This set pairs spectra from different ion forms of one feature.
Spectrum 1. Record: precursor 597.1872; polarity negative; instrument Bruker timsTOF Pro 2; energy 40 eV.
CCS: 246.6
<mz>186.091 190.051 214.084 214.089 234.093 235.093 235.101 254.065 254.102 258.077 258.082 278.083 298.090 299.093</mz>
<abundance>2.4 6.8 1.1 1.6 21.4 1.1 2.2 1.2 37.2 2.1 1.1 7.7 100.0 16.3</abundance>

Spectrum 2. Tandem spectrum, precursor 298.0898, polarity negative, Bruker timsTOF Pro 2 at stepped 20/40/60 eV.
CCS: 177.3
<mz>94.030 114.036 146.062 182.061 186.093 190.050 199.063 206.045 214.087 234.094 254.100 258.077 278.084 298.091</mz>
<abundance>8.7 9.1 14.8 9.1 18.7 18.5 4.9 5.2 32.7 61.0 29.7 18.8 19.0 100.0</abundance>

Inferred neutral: 299.0972 from 597.1872 as [2M-H]-; 299.0971 from 298.0898 as [M-H]-
1. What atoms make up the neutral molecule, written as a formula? C14H15F2NO4
2. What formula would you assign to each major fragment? from the [M-H]- precursor, 278.084 C14H13FNO4-, 258.077 C14H12NO4-, 254.100 C13H14F2NO2-, 214.087 C13H12NO2-, 186.093 C12H12NO-
3. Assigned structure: COCc1cc(NC(=O)C2(C)CC2(F)F)cc(C(=O)O)c1
